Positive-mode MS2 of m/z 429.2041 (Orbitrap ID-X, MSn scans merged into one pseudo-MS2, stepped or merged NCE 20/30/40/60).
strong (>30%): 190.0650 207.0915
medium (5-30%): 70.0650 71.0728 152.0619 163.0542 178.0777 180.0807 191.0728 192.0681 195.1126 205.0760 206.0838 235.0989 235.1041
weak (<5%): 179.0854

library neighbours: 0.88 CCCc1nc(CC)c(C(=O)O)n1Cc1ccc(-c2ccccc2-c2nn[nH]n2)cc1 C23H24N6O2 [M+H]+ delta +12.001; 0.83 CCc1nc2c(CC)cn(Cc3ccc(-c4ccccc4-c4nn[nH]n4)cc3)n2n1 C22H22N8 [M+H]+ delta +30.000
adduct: [M+H-H2O]+
formula: C24H26N6O3
precursor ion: C24H25N6O2+
class: Biphenyls and derivatives
name: Olmesartan
smiles: CCCc1nc(C(C)(C)O)c(C(=O)O)n1Cc1ccc(-c2ccccc2-c2nn[nH]n2)cc1
